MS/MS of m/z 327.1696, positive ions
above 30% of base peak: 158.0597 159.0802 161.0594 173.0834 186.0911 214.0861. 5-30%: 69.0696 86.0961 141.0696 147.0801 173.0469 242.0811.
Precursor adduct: [M+H]+. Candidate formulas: C11H26N4O5S (-0.2 ppm), C14H23ClN6O (+0.4 ppm), C13H23N6O2P (+1.0 ppm), C19H22N2O3 (-2.2 ppm), C19H25ClF2 (+3.2 ppm); 18 CHNOPSFCl formulas within 5 ppm. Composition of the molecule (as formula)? C19H22N2O3. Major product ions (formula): 186.0911 C12H12NO+, 173.0834 C11H11NO+, 158.0597 C10H8NO+. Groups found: amide, benzene ring. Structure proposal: CC1Cc2cc(-c3cc(CC(=O)NC4CCCC4)no3)ccc2O1. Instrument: Orbitrap ID-X. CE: NCE 60.
